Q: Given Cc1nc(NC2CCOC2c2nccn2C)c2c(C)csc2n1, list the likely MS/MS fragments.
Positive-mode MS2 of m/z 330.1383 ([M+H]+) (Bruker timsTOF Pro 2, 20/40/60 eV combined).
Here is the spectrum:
83.0605	18
95.0608	4
109.0401	30
121.0765	5
123.0922	3
133.0767	5
151.0872	100
163.0329	10
180.0596	7
230.0750	4
248.0850	2
297.1040	2
312.1282	5
330.1390	46
Ion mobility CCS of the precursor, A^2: 173.7
